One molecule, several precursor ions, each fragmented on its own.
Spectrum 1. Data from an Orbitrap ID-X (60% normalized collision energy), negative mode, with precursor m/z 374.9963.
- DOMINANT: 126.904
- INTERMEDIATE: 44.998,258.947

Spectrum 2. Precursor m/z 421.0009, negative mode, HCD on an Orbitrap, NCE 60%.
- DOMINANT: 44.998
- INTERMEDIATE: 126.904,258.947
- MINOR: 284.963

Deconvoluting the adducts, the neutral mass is 376.0036 from 374.9963 as [M-H]-; 376.0027 from 421.0009 as [M+HCOO]-.
Question: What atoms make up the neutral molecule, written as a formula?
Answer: C11H13IN4O3
Question: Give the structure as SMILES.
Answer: Nc1ncnc2c1c(I)cn2C1CC(O)C(CO)O1
